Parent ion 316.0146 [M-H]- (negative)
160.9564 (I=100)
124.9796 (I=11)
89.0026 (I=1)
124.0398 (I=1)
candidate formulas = C12H7N5O4S (0.0 ppm), C13H13Cl2NO4 (-0.9 ppm), C7H10F3N5O2S2 (-2.9 ppm), C9H5F2N5O6 (+3.4 ppm), C11H10F2N3O2PS (+6.1 ppm); 75 CHNOPSFCl formulas within 10 ppm
formula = C13H13Cl2NO4
precursor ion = C13H12Cl2NO4-
smiles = O=C(COc1ccc(Cl)cc1Cl)NC(C(=O)O)C1CC1
instrument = Bruker timsTOF Pro 2
collision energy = 40 eV
ccs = 241.6
